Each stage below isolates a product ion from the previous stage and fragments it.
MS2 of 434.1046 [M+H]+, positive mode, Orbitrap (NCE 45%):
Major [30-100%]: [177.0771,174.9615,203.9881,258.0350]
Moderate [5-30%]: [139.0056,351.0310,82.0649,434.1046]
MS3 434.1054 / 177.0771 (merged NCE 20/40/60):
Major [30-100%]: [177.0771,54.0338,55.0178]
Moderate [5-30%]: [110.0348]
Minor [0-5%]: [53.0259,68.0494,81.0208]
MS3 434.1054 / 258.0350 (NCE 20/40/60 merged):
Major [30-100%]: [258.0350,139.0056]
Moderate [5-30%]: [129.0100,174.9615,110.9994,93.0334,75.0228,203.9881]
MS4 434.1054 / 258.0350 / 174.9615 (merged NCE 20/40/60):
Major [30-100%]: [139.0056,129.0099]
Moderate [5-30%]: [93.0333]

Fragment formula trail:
C19H21ClN5O3S+, minus C11H12ClNO2S gives C8H9N4O+
C19H21ClN5O3S+, minus C8H8N4O gives C11H13ClNO2S+, minus C5H9N gives C6H4ClO2S+
FORMULA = C19H20ClN5O3S
SMILES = C1CC(COc2ccc3nnc(C4CC4)n3n2)CN1S(=O)(=O)c1ccccc1Cl
